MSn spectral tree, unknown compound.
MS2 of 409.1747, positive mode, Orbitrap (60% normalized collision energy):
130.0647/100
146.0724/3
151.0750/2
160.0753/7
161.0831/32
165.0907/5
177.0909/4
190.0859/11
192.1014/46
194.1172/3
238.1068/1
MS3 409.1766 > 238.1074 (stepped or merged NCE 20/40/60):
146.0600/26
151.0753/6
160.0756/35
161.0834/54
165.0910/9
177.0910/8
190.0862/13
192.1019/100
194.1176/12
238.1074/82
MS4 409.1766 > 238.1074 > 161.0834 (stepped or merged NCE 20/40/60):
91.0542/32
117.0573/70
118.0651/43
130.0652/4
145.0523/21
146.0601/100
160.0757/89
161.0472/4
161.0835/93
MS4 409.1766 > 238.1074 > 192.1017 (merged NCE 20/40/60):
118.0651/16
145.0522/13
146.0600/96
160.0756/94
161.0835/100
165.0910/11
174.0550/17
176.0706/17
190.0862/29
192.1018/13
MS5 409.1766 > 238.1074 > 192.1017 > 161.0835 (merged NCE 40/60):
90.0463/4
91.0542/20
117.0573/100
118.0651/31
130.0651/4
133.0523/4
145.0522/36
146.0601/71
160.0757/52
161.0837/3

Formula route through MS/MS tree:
C23H25N2O5+ -(C11H9NO)-> C12H16NO4+ -(C2H5O3)-> C10H11NO+
C23H25N2O5+ -(C11H9NO)-> C12H16NO4+ -(CH2O2)-> C11H14NO2+ -(CH3O)-> C10H11NO+
Question: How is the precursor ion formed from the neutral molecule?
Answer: [M+H]+
Question: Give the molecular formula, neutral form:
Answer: C23H24N2O5
Question: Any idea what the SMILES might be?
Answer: COc1cc2c(cc1OC)CN(C(=O)CCc1c[nH]c3ccccc13)C(C(=O)O)C2
